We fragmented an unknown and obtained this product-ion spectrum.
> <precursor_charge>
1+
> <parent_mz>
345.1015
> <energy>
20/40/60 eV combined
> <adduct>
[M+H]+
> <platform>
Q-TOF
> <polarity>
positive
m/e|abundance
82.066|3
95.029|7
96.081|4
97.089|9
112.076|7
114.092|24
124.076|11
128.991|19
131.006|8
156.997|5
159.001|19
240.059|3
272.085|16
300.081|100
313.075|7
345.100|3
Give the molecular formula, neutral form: C15H18ClFN2O4. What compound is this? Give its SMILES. COCC1(C(N)=O)CCCN1C(=O)COc1ccc(Cl)c(F)c1. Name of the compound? 1-[2-(4-chloro-3-fluorophenoxy)acetyl]-2-(methoxymethyl)pyrrolidine-2-carboxamide.
